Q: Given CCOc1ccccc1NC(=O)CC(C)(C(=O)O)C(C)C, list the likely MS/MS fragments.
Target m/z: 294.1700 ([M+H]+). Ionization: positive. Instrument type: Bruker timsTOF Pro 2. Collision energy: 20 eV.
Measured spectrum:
83.086	5
109.053	2
110.061	5
111.081	6
129.091	16
136.040	4
138.092	100
220.134	4
248.129	12
248.165	40
276.160	77
CCS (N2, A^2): 167.8
